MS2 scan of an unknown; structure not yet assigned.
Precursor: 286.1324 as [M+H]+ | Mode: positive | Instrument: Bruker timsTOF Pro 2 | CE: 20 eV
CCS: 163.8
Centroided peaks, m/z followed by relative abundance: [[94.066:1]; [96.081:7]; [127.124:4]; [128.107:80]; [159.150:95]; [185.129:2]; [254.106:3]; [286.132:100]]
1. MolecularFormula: C13H20ClN3O2
2. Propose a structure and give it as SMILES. COC1CC(CN(C)C(=O)c2cc(Cl)c[nH]2)N(C)C1
